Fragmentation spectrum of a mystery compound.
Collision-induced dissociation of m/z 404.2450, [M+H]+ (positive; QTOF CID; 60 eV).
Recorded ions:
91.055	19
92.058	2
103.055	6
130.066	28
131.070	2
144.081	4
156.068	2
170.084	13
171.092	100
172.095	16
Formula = C24H29N5O
Smiles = Cn1ccnc1C(NC(=O)NC1CCN(Cc2ccccc2)CC1)c1ccccc1
